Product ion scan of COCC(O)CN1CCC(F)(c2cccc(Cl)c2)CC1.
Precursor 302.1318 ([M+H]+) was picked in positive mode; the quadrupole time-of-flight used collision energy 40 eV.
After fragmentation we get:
Large, over 30%: 206.074	226.080	232.090. Medium, 5 to 30%: 88.056	94.066	96.082	125.016	129.070	130.078	137.016	165.047	177.047	208.090	252.096	270.106	302.133.
Ion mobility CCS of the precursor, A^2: 170.4
